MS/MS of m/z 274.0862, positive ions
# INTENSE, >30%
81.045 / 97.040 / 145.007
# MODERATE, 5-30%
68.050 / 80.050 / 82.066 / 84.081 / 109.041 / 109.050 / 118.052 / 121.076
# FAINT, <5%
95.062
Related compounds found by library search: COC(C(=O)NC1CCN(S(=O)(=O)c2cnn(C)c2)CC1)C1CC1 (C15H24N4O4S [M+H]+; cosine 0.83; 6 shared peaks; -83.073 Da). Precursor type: [M+H]+. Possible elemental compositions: C10H15N3O4S (+2.2 ppm), C8H20NO5PS (-3.9 ppm), C8H17FNO6P (+4.3 ppm), C9H18Cl2FN3O (-8.0 ppm), C12H13F2NO4 (-8.6 ppm); 36 CHNOPSFCl formulas within 10 ppm. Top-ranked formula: C10H15N3O4S. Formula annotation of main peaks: 145.007 C4H5N2O2S+, 84.081 C5H10N+, 82.066 C5H8N+, 81.045 C4H5N2+, 80.050 C5H6N+. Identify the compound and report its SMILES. Cn1cc(S(=O)(=O)N2CCCC(C(=O)O)C2)cn1. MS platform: Bruker timsTOF Pro 2. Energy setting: 60 eV. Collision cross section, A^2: 154.9.
